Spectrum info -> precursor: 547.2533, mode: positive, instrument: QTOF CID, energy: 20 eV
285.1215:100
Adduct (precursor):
[2M+Na]+
Identify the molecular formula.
C14H18N2O3
Main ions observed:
285.1215 C14H18N2NaO3+
